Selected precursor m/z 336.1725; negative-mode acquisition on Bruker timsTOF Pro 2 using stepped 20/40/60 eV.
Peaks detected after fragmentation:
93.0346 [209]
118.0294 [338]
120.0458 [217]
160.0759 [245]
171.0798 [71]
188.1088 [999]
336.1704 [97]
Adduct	[M-H]-
Candidate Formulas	C20H23N3O2 (+2.2 ppm), C14H28ClN3O4 (+8.7 ppm), C10H27N9S2 (-9.8 ppm); 30 CHNOPSFCl formulas within 10 ppm
Formula	C20H23N3O2
Smiles	CC(NC(=O)NC1CC2(CCC2)Oc2ccccc21)c1cccnc1
